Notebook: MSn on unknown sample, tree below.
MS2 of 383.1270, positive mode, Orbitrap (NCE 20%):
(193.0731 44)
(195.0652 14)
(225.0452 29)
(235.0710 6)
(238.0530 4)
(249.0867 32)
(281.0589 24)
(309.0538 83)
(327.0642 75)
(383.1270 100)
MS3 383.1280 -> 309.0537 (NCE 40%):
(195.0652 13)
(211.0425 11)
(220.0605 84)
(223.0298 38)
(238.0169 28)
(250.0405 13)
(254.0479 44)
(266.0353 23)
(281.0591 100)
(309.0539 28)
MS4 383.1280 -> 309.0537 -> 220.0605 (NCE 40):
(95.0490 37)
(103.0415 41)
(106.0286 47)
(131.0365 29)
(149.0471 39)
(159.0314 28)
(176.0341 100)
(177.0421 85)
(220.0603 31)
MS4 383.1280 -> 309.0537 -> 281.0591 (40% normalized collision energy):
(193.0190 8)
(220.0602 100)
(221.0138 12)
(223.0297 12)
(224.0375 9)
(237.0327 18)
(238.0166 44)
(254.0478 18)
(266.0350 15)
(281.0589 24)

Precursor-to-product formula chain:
C17H23N2O6S+ -(C4H10O)-> C13H13N2O5S+ -(C2H3NOS)-> C11H10NO4+
C17H23N2O6S+ -(C4H10O)-> C13H13N2O5S+ -(CO)-> C12H13N2O4S+
Q: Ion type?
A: [M+H]+
Q: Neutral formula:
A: C17H22N2O6S
Q: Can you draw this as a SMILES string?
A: COc1c(OC)cc(-c2nnc(SCC(=O)OCCCC)o2)cc1OC
